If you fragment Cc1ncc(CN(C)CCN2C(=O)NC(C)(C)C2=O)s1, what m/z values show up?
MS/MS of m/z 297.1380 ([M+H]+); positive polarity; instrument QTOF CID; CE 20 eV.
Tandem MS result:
#m/z	relative abundance
112.022	100
114.018	5
155.082	4
184.109	7
186.125	36
198.125	3
297.138	39
CCS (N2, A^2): 166.8
